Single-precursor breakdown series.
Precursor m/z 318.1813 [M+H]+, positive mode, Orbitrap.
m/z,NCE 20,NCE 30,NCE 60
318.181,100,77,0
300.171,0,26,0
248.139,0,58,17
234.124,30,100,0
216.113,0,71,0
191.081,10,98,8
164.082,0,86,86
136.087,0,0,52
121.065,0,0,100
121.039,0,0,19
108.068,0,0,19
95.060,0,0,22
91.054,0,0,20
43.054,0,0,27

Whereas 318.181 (C17H24N3O3+) is the most intense fragment under gentle conditions, 121.065 (C8H9O+) prevails under harsh ones.
Major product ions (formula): 300.171 C17H22N3O2+, 248.139 C13H18N3O2+, 234.124 C12H16N3O2+, 216.113 C12H14N3O+, 191.081 C10H11N2O2+, 164.082 C8H10N3O+, 136.087 C7H10N3+, 121.065 C8H9O+. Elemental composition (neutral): C17H23N3O3. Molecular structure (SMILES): C1CC1C1COCCN1C(=O)c1ccnc(NC(=O)C(C)C)c1.
